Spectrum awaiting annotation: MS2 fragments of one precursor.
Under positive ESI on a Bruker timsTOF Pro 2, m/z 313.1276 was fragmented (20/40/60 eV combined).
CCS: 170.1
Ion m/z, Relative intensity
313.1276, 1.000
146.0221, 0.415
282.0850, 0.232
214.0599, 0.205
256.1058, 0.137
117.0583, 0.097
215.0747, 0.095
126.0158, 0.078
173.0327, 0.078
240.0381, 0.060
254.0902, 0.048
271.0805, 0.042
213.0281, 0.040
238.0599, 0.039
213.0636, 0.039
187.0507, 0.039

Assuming [M+H]+, what neutral mass results? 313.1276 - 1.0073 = 312.1203 Da.
Formula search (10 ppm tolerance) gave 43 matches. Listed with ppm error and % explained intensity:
C9H21FN6OS2 +0.3 ppm, 100%
C9H13FN10O2 -1.2 ppm, 91%
C9H21N4O6P +1.4 ppm, 94%
C14H15F3N4O +1.7 ppm, 98%
C12H12N10O +2.5 ppm, 92%
Rather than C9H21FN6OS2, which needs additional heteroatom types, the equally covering C14H15F3N4O is selected (+1.7 ppm, RDBE 8).
Going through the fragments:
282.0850 C13H11F3N3O+, loss of methylamine (CH5N)
271.0805 C11H10F3N4O+, loss of propene (C3H6)
256.1058 C12H13F3N3+, loss of C2H3NO
254.0902 C12H11F3N3+, loss of C2H5NO
240.0381 C10H5F3N3O+, loss of C4H11N
214.0599 C9H7F3N3+, loss of C5H9NO
146.0221 C6H3F3N+, loss of C8H13N3O
Q: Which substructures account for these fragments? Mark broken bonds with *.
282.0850 *C(=O)c1cnn(-c2ccc(C(F)(F)F)cn2)c1C(C)C
271.0805 *c1c(C(=O)NC)cnn1-c1ccc(C(F)(F)F)cn1
256.1058 *c1cnn(-c2ccc(C(F)(F)F)cn2)c1C(C)C
254.0902 *c1cnn(-c2ccc(C(F)(F)F)cn2)c1C(C)C
Match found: C14H15F3N4O / CNC(=O)c1cnn(-c2ccc(C(F)(F)F)cn2)c1C(C)C
